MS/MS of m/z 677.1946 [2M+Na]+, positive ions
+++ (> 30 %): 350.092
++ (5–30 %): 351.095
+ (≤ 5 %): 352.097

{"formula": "C17H14FN3O3", "instrument": "Bruker timsTOF Pro 2", "collision_energy": "20 eV", "ccs": "262.6"}
